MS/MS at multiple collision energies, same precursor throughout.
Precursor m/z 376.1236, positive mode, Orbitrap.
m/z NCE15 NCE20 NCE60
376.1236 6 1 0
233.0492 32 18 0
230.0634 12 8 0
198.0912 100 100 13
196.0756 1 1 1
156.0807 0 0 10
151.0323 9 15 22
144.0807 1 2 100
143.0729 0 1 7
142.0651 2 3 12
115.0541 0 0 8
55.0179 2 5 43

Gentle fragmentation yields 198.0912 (C13H12NO+) as the main ion, while stronger fragmentation makes 144.0807 (C10H10N+) the main ion.
adduct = [M+H]+
fragments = 233.0492 C10H9N4OS+; 230.0634 C13H12NOS+; 198.0912 C13H12NO+; 144.0807 C10H10N+; 142.0651 C10H8N+; 55.0179 C3H3O+
formula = C20H17N5OS
smiles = O=C(CCSc1nnnn1-c1ccccc1)Nc1cccc2ccccc12
name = N-(naphthalen-1-yl)-3-[(1-phenyl-1H-tetrazol-5-yl)sulfanyl]propanamide
